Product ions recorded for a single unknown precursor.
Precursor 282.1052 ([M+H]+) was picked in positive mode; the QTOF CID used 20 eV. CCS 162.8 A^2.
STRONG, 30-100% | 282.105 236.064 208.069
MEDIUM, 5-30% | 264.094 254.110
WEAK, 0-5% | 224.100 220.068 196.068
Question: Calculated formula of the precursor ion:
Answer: C13H14F2N3O2+
Question: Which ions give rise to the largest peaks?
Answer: 264.094 C13H12F2N3O+; 254.110 C12H14F2N3O+; 236.064 C11H8F2N3O+; 208.069 C10H8F2N3+; 196.068 C9H8F2N3+
Question: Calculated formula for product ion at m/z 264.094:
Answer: C13H12F2N3O+
Question: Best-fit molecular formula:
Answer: C13H13F2N3O2
Question: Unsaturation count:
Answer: 8
Question: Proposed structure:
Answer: CCOCC(=O)Nc1cc(-c2cccc(F)c2F)n[nH]1
